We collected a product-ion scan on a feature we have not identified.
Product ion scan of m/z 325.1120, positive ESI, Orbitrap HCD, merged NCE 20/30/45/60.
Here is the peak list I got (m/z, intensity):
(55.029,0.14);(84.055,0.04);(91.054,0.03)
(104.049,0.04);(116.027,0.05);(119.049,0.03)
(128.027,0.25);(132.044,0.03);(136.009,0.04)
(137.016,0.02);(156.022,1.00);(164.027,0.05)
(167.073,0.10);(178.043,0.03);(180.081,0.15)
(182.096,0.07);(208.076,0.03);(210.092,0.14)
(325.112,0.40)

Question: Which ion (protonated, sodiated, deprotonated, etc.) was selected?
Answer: [M+H]+
Question: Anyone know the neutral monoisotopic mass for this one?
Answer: 324.1045
Question: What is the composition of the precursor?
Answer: C17H17N4OS+
Question: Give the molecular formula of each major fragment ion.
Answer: 180.081 C13H10N+; 156.022 C5H6N3OS+; 128.027 C4H6N3S+
Question: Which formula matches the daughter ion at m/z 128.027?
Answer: C4H6N3S+
Question: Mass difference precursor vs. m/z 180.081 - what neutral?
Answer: C4H7N3OS
Question: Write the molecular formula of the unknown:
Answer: C17H16N4OS
Question: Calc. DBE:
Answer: 12
Question: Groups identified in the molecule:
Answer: amide; thioether; benzene ring
Question: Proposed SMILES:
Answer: Cn1cnnc1SCC(=O)N(c1ccccc1)c1ccccc1
